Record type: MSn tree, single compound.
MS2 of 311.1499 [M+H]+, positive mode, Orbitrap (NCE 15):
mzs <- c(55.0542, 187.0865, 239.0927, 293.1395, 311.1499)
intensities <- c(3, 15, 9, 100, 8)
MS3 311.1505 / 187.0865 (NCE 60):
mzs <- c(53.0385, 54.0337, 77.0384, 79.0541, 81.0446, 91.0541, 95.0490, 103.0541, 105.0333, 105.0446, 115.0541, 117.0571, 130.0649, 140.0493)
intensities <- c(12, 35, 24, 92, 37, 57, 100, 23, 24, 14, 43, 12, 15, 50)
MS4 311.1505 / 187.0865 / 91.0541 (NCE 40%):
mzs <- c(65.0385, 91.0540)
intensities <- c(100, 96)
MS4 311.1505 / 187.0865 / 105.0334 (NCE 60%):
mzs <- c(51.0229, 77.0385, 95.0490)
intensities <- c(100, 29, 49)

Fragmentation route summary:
C17H19N4O2+, minus C6H8N2O gives C11H11N2O+, minus C4H4N2O gives C7H7+
C17H19N4O2+, minus C6H8N2O gives C11H11N2O+, minus C4H6N2 gives C7H5O+
formula	C17H18N4O2
smiles	OC(c1ccccc1)c1cnn(Cc2nc(CC3CC3)no2)c1
